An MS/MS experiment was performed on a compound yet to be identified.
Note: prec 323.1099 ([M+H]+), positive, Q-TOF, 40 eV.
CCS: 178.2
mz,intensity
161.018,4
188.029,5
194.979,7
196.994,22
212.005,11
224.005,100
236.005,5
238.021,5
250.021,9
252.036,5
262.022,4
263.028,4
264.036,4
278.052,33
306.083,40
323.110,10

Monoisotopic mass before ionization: 322.1019. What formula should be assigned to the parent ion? C15H20ClN4S+. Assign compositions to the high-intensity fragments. 306.083 C15H17ClN3S+, 278.052 C13H13ClN3S+, 224.005 C9H7ClN3S+. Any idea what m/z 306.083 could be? C15H17ClN3S+. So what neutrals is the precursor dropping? H3N (ammonia) to 306.083. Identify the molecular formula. C15H19ClN4S. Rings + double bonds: 8. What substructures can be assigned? primary amine, aniline nitrogen, piperidine, thiophene, aryl chloride. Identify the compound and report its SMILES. CCC1CN(c2ccc(-c3ccc(Cl)s3)nn2)CCC1N. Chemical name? 1-[6-(5-chlorothiophen-2-yl)pyridazin-3-yl]-3-ethylpiperidin-4-amine.
